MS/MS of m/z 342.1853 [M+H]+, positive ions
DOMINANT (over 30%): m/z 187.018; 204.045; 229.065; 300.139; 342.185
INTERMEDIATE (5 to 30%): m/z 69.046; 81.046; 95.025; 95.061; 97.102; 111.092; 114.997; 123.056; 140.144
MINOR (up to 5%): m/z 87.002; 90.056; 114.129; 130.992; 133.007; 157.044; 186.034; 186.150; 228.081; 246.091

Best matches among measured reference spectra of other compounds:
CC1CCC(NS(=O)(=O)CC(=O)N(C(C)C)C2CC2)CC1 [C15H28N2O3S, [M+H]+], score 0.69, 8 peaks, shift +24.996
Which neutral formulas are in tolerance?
C9H27N9OS2 (+0.1 ppm), C14H21F2N7O (+1.3 ppm), C16H27N3O3S (+2.1 ppm), C19H23F4N (+4.0 ppm), C13H31N3O3S2 (-7.8 ppm); 41 CHNOPSFCl formulas within 10 ppm
Q: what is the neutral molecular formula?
C16H27N3O3S
Annotated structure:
CC1CCCCC1NC(=O)C(C)S(=O)(=O)c1nccn1C(C)C
MS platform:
Bruker timsTOF Pro 2
Energy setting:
stepped 20/40/60 eV
Collision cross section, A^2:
182.0
